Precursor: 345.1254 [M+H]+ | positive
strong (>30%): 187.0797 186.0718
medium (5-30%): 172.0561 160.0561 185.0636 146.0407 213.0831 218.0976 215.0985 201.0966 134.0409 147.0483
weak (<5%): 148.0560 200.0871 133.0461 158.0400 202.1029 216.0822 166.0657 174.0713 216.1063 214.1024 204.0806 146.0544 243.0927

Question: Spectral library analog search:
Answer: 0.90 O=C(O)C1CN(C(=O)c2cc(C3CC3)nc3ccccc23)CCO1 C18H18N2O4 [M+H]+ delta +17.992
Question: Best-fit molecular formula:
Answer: C18H17FN2O4
Question: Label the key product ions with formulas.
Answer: 215.0985 C13H12FN2+; 213.0831 C13H10FN2+; 187.0797 C12H10FN+; 186.0718 C12H9FN+; 185.0636 C12H8FN+; 172.0561 C11H7FN+; 160.0561 C10H7FN+; 146.0407 C9H5FN+
Question: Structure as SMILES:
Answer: C1C(C(=O)O)OCCN1C(=O)c1cc(C2CC2)nc2ccc(F)cc12
Question: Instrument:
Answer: Bruker timsTOF Pro 2
Question: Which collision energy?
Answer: 60 eV
